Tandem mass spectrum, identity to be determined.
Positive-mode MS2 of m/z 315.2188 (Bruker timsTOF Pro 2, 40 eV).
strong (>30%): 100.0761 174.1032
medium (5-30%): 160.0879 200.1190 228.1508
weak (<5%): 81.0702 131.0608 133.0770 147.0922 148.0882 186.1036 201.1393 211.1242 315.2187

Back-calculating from [M+H]+, 315.2188 - 1.0073 yields a neutral mass of 314.2115 Da.
Tolerance 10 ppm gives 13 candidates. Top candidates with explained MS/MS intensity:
C15H27FN4O2 -0.9 ppm, 99%
C16H31N2O2P -2.5 ppm, 98%
C18H26N4O +2.7 ppm, 100%
Result: C18H26N4O (+2.7 ppm, RDBE 8). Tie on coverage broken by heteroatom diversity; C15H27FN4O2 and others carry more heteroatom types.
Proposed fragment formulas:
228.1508 C14H18N3+, loss of morpholine (C4H9NO)
200.1190 C12H14N3+, loss of C6H13NO
186.1036 C11H12N3+, loss of C7H15NO
174.1032 C10H12N3+, loss of C8H15NO
160.0879 C9H10N3+, loss of C9H17NO
148.0882 C8H10N3+, loss of C10H17NO
100.0761 C5H10NO+, loss of C13H17N3; methylene-morpholinium
Substructure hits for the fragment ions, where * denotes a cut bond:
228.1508 *CC1CCCN(c2nc(C)cc(C)c2C#N)C1
148.0882 *N(*)c1nc(C)cc(C)c1C#N
100.0761 *CN1CCOCC1
Correct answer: c1(C#N)c(C)cc(C)nc1N1CCCC(CN2CCOCC2)C1 with formula C18H26N4O
